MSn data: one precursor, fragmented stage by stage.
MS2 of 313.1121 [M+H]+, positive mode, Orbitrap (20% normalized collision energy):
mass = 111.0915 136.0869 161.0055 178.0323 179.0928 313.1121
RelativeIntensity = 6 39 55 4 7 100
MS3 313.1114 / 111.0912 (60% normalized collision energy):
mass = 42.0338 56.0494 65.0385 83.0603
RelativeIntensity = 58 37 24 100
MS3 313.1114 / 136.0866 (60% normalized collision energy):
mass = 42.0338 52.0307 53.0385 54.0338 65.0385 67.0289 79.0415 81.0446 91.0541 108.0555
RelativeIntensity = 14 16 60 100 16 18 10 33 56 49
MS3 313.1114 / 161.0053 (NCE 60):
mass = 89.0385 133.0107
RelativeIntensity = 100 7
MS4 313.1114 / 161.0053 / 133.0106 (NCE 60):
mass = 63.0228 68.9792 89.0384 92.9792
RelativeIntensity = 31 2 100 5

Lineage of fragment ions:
C16H17N4OS+, minus C10H6N2OS gives C6H11N2+
C16H17N4OS+, minus C9H7NOS gives C7H10N3+
C16H17N4OS+, minus C7H12N4 gives C9H5OS+, minus CO gives C8H5S+
1. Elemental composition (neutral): C16H16N4OS
2. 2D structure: CCn1ncc(C=NNC(=O)c2csc3ccccc23)c1C
3. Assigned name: N'-[(E)-(1-ethyl-5-methyl-1H-pyrazol-4-yl)methylidene]-1-benzothiophene-3-carbohydrazide
